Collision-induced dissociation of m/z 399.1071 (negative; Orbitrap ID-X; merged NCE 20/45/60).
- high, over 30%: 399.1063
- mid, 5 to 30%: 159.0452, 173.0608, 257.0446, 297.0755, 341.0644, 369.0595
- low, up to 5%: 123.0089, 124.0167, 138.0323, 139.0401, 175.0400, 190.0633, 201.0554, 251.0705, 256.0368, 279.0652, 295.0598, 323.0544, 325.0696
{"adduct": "[M-H]-", "formula": "C21H20O8", "name": "4-hydroxy-9-(4-hydroxy-3,5-dimethoxy-phenyl)-5a,6,8a,9-tetrahydro-5H-isobenzofuro[6,5-f][1,3]benzodioxol-8-one", "smiles": "COc1cc(C2c3cc4c(c(O)c3CC3COC(=O)C32)OCO4)cc(OC)c1O", "main_family": "Berberidaceae"}
